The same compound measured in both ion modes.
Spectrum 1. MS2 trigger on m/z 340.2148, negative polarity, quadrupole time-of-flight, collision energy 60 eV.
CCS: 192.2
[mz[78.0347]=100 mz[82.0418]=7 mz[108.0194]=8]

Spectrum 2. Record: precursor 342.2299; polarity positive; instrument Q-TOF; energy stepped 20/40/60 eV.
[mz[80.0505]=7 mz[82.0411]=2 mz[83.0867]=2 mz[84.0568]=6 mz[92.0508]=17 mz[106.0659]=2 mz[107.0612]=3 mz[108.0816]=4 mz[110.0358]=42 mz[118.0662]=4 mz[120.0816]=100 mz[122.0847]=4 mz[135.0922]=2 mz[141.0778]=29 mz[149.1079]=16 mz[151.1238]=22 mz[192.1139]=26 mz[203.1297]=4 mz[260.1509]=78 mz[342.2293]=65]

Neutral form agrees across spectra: 341.2221 from 340.2148 as [M-H]-, 341.2226 from 342.2299 as [M+H]+.
Formula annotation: C19H27N5O. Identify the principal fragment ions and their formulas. from the [M-H]- precursor, 108.0194 C4H2N3O-, 82.0418 C3H4N3-, 78.0347 C5H4N-. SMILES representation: CCC(c1ccncc1)N(C)C(=O)Nc1ccnn1C1CCCCC1. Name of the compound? 3-(1-cyclohexyl-1H-pyrazol-5-yl)-1-methyl-1-[1-(pyridin-4-yl)propyl]urea.
